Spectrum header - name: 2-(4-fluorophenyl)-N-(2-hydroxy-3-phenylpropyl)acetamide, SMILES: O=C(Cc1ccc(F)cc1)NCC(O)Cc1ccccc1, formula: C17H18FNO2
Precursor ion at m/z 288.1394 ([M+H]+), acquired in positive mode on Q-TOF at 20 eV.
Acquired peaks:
large: 117.070,134.097,270.129 | medium: 91.055,109.045,138.072,152.107,154.067,166.067 | small: 115.055,288.141
Collision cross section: 169.5
